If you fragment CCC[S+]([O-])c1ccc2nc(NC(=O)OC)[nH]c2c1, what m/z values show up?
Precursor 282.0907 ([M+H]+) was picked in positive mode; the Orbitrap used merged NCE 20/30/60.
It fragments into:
major, over 30% | 240.044 [C9H10N3O3S+], 208.018 [C8H6N3O2S+], 159.043 [C8H5N3O+]
moderate, 5 to 30% | 191.015, 207.010, 282.091 [C12H16N3O3S+], 190.007 [C8H4N3OS+], 191.069, 222.034 [C9H8N3O2S+], 239.036 [C9H9N3O3S+], 160.051 [C8H6N3O+]
minor, up to 5% | 191.033, 192.077 [C9H10N3O2+], 122.006, 146.071 [C8H8N3+]
